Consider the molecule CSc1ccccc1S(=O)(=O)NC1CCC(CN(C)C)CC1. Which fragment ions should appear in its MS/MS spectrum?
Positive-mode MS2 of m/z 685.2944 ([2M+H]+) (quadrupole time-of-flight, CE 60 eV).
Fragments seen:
• 343.1511 1000 "C16H27N2O2S2+"
• 140.1439 705 "C9H18N+"
• 95.0854 561 "C7H11+"
• 186.9852 47
• 67.0551 26 "C5H7+"
Ion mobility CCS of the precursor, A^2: 267.3
